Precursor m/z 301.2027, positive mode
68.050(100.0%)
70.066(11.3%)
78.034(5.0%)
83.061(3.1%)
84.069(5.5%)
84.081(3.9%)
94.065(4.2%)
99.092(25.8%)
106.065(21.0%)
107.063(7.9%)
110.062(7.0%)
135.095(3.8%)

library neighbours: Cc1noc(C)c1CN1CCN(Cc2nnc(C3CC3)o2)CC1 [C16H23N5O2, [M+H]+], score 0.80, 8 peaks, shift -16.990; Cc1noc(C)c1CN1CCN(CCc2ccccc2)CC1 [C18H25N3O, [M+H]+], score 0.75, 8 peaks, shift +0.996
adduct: [M+H]+
formula: C17H24N4O
smiles: Cc1noc(C)c1CN1CCN(CCc2ccncc2)CC1
instrument: Bruker timsTOF Pro 2
collision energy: 60 eV
ccs: 177.5
